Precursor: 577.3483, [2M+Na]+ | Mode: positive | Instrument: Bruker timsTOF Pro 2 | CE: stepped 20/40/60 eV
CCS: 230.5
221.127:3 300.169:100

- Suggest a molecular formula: C15H23N3O2
- Identify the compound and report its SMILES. COC1CC(C(=O)N2CCCC2)N(Cc2cc[nH]c2)C1
